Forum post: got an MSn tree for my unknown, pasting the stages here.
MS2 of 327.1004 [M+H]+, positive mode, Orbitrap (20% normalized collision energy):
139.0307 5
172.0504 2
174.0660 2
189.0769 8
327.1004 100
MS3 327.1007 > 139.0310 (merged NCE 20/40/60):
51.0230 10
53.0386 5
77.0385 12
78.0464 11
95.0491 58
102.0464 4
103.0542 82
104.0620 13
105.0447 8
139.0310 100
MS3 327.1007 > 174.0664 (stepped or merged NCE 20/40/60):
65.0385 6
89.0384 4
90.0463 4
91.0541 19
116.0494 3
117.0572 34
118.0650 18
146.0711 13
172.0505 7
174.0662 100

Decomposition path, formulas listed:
C17H16ClN4O+ -(C9H8N4O)-> C8H8Cl+
C17H16ClN4O+ -(C8H8ClN)-> C9H8N3O+
{"formula": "C17H15ClN4O", "smiles": "CC(NC(=O)c1cn[nH]c1-c1cccnc1)c1ccc(Cl)cc1"}
